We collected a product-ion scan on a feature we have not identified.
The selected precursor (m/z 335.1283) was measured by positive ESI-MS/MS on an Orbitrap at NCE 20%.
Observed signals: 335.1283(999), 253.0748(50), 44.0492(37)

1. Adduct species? [M+H]+
2. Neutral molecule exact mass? 334.1212
3. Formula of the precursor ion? C14H19N6O2S+
4. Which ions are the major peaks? 253.0748 C10H13N4O2S+, 44.0492 C2H6N+
5. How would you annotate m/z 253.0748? C10H13N4O2S+
6. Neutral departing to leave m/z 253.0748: C4H6N2
7. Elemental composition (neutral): C14H18N6O2S
8. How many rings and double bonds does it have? 9
9. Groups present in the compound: sulfonamide; pyrrolidine; pyrazole
10. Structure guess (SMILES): Cn1cc(S(=O)(=O)N2CC3CN(c4cnccn4)CC3C2)cn1
